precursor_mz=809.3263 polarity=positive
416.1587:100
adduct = [2M+Na]+
neutral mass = 393.1689
formula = C22H23N3O4
fragments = 416.1587 C22H23N3NaO4+
rdbe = 13
instrument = Bruker timsTOF Pro 2
collision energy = 20/40/60 eV combined
ccs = 269.7
